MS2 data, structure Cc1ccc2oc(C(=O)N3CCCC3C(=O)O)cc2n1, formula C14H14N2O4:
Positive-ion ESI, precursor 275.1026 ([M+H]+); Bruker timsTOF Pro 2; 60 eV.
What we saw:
70.066 : 4 / 77.039 : 63 / 79.055 : 44 / 80.050 : 4 / 89.039 : 5 / 90.035 : 4 / 91.041 : 3 / 92.050 : 3 / 104.050 : 33 / 106.066 : 63 / 117.058 : 3 / 118.030 : 12 / 132.046 : 3 / 133.053 : 15 / 134.061 : 100 / 147.069 : 4 / 148.076 : 4 / 160.041 : 3 / 162.056 : 13 / 175.089 : 2
Ion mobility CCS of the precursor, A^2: 163.4
